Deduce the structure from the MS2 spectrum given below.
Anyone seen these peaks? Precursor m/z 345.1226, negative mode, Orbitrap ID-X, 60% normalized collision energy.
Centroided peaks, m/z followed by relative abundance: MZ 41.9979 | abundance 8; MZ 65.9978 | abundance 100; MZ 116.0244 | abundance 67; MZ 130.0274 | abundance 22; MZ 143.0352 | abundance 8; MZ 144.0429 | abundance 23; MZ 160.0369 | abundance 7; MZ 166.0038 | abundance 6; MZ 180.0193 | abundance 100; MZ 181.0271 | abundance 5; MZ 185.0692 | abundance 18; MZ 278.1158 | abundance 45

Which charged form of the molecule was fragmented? [M-H]-. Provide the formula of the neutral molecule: C16H19ClN6O. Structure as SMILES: CC1CCN(C(=O)CC#N)CC1N(C)c1nc(Cl)nc2[nH]ccc12.
